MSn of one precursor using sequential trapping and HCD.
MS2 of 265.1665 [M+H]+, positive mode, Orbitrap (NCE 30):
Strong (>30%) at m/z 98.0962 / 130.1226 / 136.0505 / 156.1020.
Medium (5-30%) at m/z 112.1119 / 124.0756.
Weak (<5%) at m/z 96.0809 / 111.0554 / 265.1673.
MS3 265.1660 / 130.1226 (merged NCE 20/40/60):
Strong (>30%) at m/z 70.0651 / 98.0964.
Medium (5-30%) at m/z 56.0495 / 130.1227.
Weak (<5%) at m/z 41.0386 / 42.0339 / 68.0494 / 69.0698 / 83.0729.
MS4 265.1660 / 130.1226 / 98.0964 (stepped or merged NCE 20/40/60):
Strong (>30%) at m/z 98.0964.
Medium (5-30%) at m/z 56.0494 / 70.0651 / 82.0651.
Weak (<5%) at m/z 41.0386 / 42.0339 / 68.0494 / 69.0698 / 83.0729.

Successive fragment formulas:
C13H21N4O2+, minus C6H5N3O gives C7H16NO+, minus CH4O gives C6H12N+
Q: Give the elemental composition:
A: C13H20N4O2
Q: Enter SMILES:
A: COC1(C)CCCN(C(=O)Nc2ccnnc2C)C1
Q: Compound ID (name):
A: 3-methoxy-3-methyl-N-(3-methylpyridazin-4-yl)piperidine-1-carboxamide
